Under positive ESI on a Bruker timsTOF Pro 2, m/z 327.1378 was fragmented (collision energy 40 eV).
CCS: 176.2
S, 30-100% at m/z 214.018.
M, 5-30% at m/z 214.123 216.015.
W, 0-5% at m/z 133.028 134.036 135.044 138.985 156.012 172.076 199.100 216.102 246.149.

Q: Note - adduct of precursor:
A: [M+H]+
Q: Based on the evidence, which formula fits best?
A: C15H22N2O4S
Q: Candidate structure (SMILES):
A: COc1ccc(S(N)(=O)=O)cc1C(=O)N1CC(C)CC(C)C1
